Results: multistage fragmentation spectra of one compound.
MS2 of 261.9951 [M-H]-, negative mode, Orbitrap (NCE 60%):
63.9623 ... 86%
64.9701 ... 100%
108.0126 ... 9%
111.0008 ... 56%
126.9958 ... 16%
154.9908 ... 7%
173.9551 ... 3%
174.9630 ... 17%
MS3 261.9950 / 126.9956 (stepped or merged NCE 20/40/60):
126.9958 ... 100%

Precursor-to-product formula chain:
C9H9ClNO4S-, minus C3H5NO3S gives C6H4ClO-
Formula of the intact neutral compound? C9H10ClNO4S
Enter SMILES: CN(C)S(=O)(=O)c1ccc(C(=O)O)cc1Cl
What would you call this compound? 3-Chloro-4-(dimethylsulfamoyl)benzoic acid
